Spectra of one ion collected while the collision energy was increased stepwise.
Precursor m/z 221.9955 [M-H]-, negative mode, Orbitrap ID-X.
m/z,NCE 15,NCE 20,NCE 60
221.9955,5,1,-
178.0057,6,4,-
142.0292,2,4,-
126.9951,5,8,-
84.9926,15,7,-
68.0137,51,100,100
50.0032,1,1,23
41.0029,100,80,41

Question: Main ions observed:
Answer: 68.0137 C3H2NO-, 50.0032 C3N-
Question: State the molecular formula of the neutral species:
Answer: C10H6ClNO3
Question: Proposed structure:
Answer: O=C(O)c1conc1-c1ccc(Cl)cc1
